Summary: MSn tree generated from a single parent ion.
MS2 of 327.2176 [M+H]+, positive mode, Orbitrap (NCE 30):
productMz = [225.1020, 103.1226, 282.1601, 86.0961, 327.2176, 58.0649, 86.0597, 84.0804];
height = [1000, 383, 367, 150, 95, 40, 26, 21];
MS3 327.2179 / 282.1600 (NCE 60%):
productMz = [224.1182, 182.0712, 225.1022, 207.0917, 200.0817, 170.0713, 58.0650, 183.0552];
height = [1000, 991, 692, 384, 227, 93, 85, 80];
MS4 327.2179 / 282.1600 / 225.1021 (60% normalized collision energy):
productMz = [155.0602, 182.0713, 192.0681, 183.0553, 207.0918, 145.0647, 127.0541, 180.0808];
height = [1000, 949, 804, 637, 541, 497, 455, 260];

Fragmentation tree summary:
C19H27N4O+, minus C2H7N gives C17H20N3O+, minus C3H7N gives C14H13N2O+
Q: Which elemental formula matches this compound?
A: C19H26N4O
Q: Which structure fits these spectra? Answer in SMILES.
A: CN(C)CCCNC(=O)c1ccccc1-c1n[nH]c2c1CCCC2
